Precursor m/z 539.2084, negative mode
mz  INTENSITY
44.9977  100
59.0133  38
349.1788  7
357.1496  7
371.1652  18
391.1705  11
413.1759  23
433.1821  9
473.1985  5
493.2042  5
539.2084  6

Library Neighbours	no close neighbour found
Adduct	[M+HCOO]-
Formula	C26H32F2O7
Fragments	493.2042 C26H31F2O7-, 473.1985 C26H30FO7-, 59.0133 C2H3O2-, 44.9977 CHO2-
Class	Lipids and lipid-like molecules > Steroids and steroid derivatives > Pregnane steroids
Groups	ester; ketone; alcohol; steroid-type tetracycle
Name	Diflorasone diacetate
Smiles	CC(=O)OCC(=O)C1(OC(C)=O)C(C)CC2C3CC(F)C4=CC(=O)C=CC4(C)C3(F)C(O)CC21C
Instrument	Orbitrap ID-X
Collision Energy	20% (normalized)
